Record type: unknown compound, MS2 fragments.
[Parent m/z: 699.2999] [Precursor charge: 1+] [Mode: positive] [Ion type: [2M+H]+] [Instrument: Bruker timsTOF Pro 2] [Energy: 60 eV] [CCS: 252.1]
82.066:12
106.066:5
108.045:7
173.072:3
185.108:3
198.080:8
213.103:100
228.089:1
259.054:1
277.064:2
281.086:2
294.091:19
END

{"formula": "C17H23N3O3S", "smiles": "Cc1ccc(NC(=O)c2[nH]ccc2C)cc1S(=O)(=O)NC(C)(C)C"}
